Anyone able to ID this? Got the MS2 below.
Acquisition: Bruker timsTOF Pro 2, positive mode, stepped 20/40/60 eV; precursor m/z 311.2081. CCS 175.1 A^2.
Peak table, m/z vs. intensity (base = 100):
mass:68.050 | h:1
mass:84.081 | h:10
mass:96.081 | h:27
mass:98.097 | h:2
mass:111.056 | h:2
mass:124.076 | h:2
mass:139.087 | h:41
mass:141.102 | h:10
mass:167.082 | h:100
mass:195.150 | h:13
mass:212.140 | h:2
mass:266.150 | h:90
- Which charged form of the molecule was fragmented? [M+H]+
- Which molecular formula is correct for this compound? C15H26N4O3
- 2D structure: O=C(CN1CCCCC1C(=O)N1CCCC1)NC(=O)NCC
